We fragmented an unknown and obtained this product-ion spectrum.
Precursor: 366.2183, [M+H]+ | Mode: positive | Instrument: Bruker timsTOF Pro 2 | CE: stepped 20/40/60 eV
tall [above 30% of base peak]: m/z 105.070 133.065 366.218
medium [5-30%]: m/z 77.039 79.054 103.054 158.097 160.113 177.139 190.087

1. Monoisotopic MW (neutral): 365.2103
2. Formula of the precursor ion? C22H28N3O2+
3. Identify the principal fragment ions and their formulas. 177.139 C11H17N2+, 160.113 C11H14N+, 133.065 C9H9O+, 105.070 C8H9+, 79.054 C6H7+
4. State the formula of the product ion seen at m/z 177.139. C11H17N2+
5. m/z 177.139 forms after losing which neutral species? C11H11NO2
6. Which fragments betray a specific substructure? 77.039 = phenyl
7. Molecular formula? C22H27N3O2
8. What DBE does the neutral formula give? 11
9. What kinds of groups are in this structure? amide, aniline nitrogen, benzene ring, pyrrolidine
10. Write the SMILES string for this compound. Cc1cc(C)cc(C(=O)NCC(=O)NCC2CCN(c3ccccc3)C2)c1
